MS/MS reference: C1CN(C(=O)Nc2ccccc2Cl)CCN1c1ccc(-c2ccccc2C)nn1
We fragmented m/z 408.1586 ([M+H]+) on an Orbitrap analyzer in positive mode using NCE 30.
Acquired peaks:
212.1183	7
238.1340	2
253.1085	2
255.1604	100
281.1398	65
408.1582	19
